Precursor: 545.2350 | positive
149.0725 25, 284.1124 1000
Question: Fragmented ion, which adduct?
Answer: [2M+Na]+
Question: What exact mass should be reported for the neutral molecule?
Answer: 261.1226
Question: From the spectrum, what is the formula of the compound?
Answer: C12H15N5O2
Question: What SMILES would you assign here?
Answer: CC(NC(=O)c1[nH]nc2c1CCCC2)c1ncon1
Question: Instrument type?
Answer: Bruker timsTOF Pro 2
Question: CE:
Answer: 20/40/60 eV combined
Question: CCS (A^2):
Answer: 231.0
